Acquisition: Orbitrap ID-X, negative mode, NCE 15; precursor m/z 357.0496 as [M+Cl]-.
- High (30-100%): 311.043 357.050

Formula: C15H18N2O2S2
Smiles: CSc1ncccc1C(=O)NCC(C)(O)Cc1ccsc1
